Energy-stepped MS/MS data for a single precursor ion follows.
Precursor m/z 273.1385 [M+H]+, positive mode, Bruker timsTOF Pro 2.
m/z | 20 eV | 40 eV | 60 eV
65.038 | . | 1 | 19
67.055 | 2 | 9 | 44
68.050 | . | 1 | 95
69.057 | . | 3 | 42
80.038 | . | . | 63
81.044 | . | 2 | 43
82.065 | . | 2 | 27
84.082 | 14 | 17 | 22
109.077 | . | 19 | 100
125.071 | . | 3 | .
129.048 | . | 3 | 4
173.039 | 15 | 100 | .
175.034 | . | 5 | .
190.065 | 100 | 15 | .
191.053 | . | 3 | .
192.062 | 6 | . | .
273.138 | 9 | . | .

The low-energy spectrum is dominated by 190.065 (C6H12N3O2S+), the high-energy spectrum by 109.077 (C6H9N2+).
1. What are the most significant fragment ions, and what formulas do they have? 190.065 C6H12N3O2S+, 173.039 C6H9N2O2S+, 109.077 C6H9N2+, 84.082 C5H10N+, 82.065 C5H8N+, 81.044 C4H5N2+, 80.038 C4H4N2+, 69.057 C4H7N+
2. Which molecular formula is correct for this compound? C11H20N4O2S
3. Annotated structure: CCn1cc(S(=O)(=O)NC(CN)C2CC2)nc1C
